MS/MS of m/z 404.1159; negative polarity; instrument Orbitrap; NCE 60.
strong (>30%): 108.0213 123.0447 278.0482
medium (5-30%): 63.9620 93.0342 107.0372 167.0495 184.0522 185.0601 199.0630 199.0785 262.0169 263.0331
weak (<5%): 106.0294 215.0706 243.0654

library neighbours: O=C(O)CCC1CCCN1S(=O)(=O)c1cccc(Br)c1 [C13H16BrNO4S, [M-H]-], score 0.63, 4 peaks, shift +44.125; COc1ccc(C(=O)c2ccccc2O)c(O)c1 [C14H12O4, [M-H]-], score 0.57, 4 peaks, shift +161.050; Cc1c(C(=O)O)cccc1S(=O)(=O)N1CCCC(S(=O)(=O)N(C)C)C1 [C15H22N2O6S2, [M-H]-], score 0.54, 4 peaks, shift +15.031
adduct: [M-H]-
neutral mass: 405.1246
formula: C20H23NO6S
groups: carboxylic acid; methoxy; sulfonamide; benzene ring
smiles: O(c1ccc(S(=O)(=O)NC2(C(=O)O)CCCCC2)cc1)c1ccccc1OC
